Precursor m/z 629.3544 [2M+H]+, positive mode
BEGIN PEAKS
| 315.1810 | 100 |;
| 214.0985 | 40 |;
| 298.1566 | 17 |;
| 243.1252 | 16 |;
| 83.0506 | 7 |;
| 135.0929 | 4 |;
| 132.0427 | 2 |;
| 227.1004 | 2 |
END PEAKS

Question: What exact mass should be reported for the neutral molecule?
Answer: 314.1743
Question: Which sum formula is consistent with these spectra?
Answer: C17H22N4O2
Question: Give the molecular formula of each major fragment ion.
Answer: 315.1810 C17H23N4O2+; 298.1566 C17H20N3O2+; 243.1252 C13H15N4O+; 214.0985 C12H12N3O+; 83.0506 C5H7O+
Question: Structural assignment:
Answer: Cc1cc(C(=O)Nc2cccc(CN)c2)n(C2CCOCC2)n1
Question: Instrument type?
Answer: Bruker timsTOF Pro 2
Question: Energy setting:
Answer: stepped 20/40/60 eV
